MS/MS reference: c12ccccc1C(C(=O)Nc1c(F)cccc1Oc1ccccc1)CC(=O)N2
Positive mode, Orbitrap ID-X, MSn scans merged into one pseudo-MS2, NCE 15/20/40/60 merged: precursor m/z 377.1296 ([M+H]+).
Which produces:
377.1291 : 5
204.0819 : 28
174.0550 : 15
146.0600 : 100
129.0446 : 6
128.0495 : 40
126.0349 : 7
119.0490 : 7
118.0652 : 5
111.0479 : 29
98.0400 : 10
95.0491 : 11
91.0541 : 16
91.0417 : 2
84.0370 : 2
77.0385 : 3
75.0228 : 11
65.0385 : 2
51.0229 : 7
